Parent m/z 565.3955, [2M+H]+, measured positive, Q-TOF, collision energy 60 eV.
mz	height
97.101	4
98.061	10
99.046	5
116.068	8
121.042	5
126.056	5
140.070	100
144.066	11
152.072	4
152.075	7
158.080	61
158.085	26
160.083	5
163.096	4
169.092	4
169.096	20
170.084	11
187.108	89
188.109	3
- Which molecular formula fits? C15H26N2O3
- Precursor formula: C30H53N4O6+
- Structure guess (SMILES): CC1CCCCC1OCCNC(=O)C1CCC(=O)NC1
